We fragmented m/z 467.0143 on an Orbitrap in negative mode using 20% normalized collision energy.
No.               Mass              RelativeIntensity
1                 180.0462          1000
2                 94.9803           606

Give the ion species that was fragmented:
[M+Cl]-
Neutral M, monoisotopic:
432.0446
Candidate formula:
C14H14ClF5N4O2S
What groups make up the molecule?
lactam, methoxy, imidazole, trifluoromethyl
Inferred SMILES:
COCc1nn2c(CN3CC(CC(F)(F)Cl)CC3=O)c(C(F)(F)F)nc2s1
Name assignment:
Padsevonil
